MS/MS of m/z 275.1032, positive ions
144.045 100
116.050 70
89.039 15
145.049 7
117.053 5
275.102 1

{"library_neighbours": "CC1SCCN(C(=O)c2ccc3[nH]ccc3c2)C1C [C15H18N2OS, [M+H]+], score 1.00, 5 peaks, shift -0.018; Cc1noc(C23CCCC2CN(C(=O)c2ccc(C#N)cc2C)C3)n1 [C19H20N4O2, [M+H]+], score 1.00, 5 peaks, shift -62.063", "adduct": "[M+H]+", "candidate_formulas": "C6H16ClFN6O3 (+1.0 ppm), C8H20Cl2N4O2 (-1.5 ppm), C14H14N2O4 (+2.1 ppm), C10H20ClFO5 (-8.8 ppm); 33 CHNOPSFCl formulas within 10 ppm", "formula": "C14H14N2O4", "fragments": "144.045 C9H6NO+; 116.050 C8H6N+", "smiles": "O=C(O)C1CN(C(=O)c2cccc3cc[nH]c23)CCO1", "instrument": "Bruker timsTOF Pro 2", "collision_energy": "stepped 20/40/60 eV"}
